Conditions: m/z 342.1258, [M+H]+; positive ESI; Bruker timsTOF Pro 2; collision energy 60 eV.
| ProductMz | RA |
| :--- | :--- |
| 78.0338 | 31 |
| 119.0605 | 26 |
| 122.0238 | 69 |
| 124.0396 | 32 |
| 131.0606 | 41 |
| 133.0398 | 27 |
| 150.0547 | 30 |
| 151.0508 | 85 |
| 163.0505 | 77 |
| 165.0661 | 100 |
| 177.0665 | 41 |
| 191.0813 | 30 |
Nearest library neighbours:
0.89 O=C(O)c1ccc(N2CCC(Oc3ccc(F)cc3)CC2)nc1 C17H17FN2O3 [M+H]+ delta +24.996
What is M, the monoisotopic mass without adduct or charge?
341.1176
MolecularFormula:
C18H16FN3O3
Main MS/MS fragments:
165.0661 C8H9N2O2+; 163.0505 C8H7N2O2+; 151.0508 C7H7N2O2+
Loss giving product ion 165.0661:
C10H8FNO
Predicted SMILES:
N#Cc1ccc(OC2CCN(c3ccc(C(=O)O)cn3)CC2)c(F)c1
What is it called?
6-[4-(4-cyano-2-fluorophenoxy)piperidin-1-yl]pyridine-3-carboxylic acid
